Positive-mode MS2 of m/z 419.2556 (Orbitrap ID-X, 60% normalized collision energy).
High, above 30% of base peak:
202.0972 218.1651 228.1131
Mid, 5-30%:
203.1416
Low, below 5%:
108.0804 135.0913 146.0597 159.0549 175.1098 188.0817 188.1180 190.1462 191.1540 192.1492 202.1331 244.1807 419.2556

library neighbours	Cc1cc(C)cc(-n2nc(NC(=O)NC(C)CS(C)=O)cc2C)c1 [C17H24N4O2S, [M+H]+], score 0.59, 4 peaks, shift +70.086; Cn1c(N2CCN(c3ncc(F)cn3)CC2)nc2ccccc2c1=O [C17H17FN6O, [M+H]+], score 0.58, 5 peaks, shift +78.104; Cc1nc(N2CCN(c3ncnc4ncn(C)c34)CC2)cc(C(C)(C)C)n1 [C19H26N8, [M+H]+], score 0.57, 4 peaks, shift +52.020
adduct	[M+H]+
candidate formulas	C24H30N6O (+0.5 ppm), C22H40FO2PS (+3.0 ppm), C12H34N8O8 (-3.9 ppm); 36 CHNOPSFCl formulas within 5 ppm
formula	C24H30N6O
fragments	228.1131 C13H14N3O+; 218.1651 C13H20N3+; 202.0972 C11H12N3O+
smiles	Cn1c(N2CCN(c3nc(C(C)(C)C)nc4c3CCC4)CC2)nc2ccccc2c1=O
